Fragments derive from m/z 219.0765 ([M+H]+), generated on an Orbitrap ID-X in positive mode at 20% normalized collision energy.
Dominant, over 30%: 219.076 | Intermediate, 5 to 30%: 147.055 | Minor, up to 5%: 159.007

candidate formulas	C11H10N2O3 (+0.4 ppm), C9H12F2N2S (+1.4 ppm), C8H14ClF3O (+3.2 ppm), C6H11ClN6O (+4.3 ppm); 7 CHNOPSFCl formulas within 5 ppm
formula	C11H10N2O3
precursor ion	C11H11N2O3+
groups	carboxylic acid; benzene ring; pyrimidine
smiles	O=C(O)CCn1cnc2ccccc2c1=O
